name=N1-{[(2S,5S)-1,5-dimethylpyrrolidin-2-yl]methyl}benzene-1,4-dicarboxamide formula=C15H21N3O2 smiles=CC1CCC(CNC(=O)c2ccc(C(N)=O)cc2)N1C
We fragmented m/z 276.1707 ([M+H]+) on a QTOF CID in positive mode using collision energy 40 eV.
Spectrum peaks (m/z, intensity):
70.0656 91 C4H8N+
79.0545 33 C6H7+
81.0704 82 C6H9+
82.0650 23 C5H8N+
84.0806 72 C5H10N+
98.0967 166 C6H12N+
103.0182 213 C7H3O+
110.0971 26 C7H12N+
112.1125 999 C7H14N+
120.0445 125 C7H6NO+
134.0601 23 C8H8NO+
148.0397 902 C8H6NO2+
